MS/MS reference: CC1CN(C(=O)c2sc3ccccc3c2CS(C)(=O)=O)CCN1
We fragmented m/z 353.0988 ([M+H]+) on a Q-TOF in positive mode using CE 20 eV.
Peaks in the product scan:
97.077=5 C5H9N2+
175.022=25 C10H7OS+
191.017=6
252.999=8 C11H9O3S2+
273.107=71 C15H17N2OS+
353.100=100 C16H21N2O3S2+
